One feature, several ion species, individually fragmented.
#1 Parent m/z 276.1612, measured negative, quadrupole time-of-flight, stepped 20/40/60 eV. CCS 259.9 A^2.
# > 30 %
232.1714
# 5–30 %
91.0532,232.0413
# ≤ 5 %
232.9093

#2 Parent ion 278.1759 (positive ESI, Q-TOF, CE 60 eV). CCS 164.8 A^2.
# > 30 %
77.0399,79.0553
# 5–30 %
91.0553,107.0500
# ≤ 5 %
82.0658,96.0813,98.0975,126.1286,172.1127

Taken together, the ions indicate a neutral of 277.1685 from 276.1612 as [M-H]-, 277.1686 from 278.1759 as [M+H]+.
Q: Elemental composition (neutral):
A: C16H23NO3
Q: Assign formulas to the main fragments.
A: from the [M+H]+ precursor, 107.0500 C7H7O+, 96.0813 C6H10N+, 91.0553 C7H7+, 79.0553 C6H7+, 77.0399 C6H5+
Q: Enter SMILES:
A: CCCC1(CO)CCN(C(C(=O)O)c2ccccc2)C1
